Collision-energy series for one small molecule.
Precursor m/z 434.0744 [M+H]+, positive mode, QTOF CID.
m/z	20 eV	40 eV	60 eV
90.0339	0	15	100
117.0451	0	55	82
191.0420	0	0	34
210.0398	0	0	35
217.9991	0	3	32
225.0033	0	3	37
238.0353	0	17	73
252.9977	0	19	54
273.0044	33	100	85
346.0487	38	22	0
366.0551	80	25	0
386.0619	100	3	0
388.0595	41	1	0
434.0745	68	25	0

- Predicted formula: C18H11ClF3N7O
- What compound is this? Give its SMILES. c1(-n2cnnn2)ccc(NC(=O)c2cnn(-c3ccc(Cl)cc3)c2C(F)(F)F)cc1
